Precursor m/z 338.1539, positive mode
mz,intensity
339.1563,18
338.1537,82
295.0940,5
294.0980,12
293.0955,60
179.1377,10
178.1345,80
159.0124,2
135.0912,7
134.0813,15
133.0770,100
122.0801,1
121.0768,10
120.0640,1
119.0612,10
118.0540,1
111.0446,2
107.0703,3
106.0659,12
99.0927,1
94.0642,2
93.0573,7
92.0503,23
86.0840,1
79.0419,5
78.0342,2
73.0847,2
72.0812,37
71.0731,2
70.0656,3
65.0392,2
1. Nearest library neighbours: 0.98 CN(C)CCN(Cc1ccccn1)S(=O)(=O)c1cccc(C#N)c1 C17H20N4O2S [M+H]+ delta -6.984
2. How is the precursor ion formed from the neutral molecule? [M+H]+
3. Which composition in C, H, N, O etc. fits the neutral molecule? C16H23N3O3S
4. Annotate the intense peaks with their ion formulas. 293.0955 C14H17N2O3S+, 178.1345 C10H16N3+, 133.0770 C8H9N2+
5. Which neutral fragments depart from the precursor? C2H7N (dimethylamine or ethylamine) to 293.0955
6. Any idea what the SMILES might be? Cc1cc(S(=O)(=O)N(CCN(C)C)Cc2ccccn2)c(C)o1
7. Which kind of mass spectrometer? Bruker timsTOF Pro 2
8. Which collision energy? 20/40/60 eV combined
9. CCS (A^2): 174.7
